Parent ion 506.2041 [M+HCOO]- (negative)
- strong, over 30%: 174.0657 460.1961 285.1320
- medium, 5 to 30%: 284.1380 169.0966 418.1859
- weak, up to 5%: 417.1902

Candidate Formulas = C19H34F3NO6S (0.0 ppm), C25H27N5O4 (-0.9 ppm), C19H33Cl2N7O2 (-3.0 ppm), C19H31F4NO7 (+4.8 ppm), C24H32ClN3O4 (-4.9 ppm); 80 CHNOPSFCl formulas within 5 ppm
Formula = C25H27N5O4
Smiles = CC(=O)Nc1ccc(CC(=O)N2CCCC(c3nc(-c4ccc(NC(C)=O)cc4)no3)C2)cc1
Name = N-[4-(5-{1-[2-(4-ACETAMIDOPHENYL)ACETYL]PIPERIDIN-3-YL}-1,2,4-OXADIAZOL-3-YL)PHENYL]ACETAMIDE
Instrument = Orbitrap ID-X
Collision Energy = NCE 20%
